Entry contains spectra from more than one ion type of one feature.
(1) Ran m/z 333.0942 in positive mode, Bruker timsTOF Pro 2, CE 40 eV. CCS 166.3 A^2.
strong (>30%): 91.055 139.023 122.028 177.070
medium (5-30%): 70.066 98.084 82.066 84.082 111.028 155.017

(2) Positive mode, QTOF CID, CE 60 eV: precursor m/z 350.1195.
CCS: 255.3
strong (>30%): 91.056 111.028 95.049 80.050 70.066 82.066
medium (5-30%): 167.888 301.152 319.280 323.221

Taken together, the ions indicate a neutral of 332.0869 from 333.0942 as [M+H]+; 332.0857 from 350.1195 as [M+NH4]+.
Proposed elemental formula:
C13H20N2O4S2
For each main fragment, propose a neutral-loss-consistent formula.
from the [M+NH4]+ precursor, 91.056 C7H7+; 82.066 C5H8N+; 80.050 C5H6N+; 70.066 C4H8N+
Report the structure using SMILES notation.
Cc1ccc(S(=O)(=O)N(CCNS(C)(=O)=O)C2CC2)cc1
